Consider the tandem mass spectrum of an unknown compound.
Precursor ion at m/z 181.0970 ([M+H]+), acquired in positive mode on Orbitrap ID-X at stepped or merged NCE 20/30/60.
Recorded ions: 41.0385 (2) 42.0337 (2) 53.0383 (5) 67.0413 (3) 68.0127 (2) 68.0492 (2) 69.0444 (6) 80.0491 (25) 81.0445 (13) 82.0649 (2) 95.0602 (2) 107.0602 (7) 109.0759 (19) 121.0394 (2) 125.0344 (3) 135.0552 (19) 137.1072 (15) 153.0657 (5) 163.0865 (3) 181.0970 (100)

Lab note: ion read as [M+H]+, so M = 181.0970 - 1.0073 = 180.0897 Da.
Within 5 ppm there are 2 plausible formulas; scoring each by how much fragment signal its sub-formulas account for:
C9H12N2O2 -0.9 ppm, 100%
C4H13ClN6 +3.9 ppm, 3%
Assigning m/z 80.0491 as C5H6N+ works for C9H12N2O2; the same peak has no subformula in C4H13ClN6.
Top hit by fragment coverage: C9H12N2O2 [-0.9 ppm, RDBE 5]
Explaining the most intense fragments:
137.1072 C8H13N2+, loss of carbon dioxide (CO2)
135.0552 C7H7N2O+, loss of C2H6O
109.0759 C6H9N2+, loss of C3H4O2
107.0602 C6H7N2+, loss of C3H6O2
81.0445 C4H5N2+, loss of C5H8O2
80.0491 C5H6N+, loss of C4H7NO2
69.0444 C3H5N2+, loss of C6H8O2
Everything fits 5-cyclopropyl-1-ethyl-1H-pyrazole-4-carboxylic acid, C9H12N2O2, SMILES CCn1ncc(C(=O)O)c1C1CC1.
